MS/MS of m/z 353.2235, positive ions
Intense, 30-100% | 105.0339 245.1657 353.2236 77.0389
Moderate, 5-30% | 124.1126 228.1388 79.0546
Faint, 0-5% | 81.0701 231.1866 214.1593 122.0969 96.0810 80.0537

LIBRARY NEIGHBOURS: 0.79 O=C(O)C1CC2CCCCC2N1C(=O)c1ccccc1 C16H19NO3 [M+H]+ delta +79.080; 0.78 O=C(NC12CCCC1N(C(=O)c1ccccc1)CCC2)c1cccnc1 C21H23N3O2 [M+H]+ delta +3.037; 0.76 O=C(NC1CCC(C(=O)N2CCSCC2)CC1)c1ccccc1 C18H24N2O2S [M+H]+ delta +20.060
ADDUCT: [M+H]+
FORMULA: C22H28N2O2
PRECURSOR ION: C22H29N2O2+
FRAGMENTS: 245.1657 C15H21N2O+, 105.0339 C7H5O+, 77.0389 C6H5+
SMILES: C1(C2(NC(=O)CCCCC#C)CC2)CCN(C(=O)c2ccccc2)CC1
NAME: N-[1-(1-benzoylpiperidin-4-yl)cyclopropyl]hept-6-ynamide
INSTRUMENT: Bruker timsTOF Pro 2
COLLISION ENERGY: stepped 20/40/60 eV
CCS: 182.4
